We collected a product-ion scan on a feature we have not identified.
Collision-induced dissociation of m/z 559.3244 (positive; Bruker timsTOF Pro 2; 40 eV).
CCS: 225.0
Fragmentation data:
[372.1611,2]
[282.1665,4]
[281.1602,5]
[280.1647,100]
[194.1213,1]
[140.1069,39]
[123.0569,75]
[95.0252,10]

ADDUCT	[2M+H]+
FORMULA	C14H21N3O3
SMILES	CCn1cc(C(=O)N2CCCCC2CCC(=O)O)cn1
NAME	3-[1-(1-ethyl-1H-pyrazole-4-carbonyl)piperidin-2-yl]propanoic acid
